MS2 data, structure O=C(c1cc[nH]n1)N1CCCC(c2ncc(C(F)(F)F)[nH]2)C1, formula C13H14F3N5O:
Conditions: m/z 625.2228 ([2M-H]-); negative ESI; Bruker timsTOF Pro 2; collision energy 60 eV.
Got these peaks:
# TALL (30-100%)
312.107 [C13H13F3N5O-]
# MEDIUM (5-30%)
292.101 [C13H12F2N5O-]
# SHORT (0-5%)
92.027
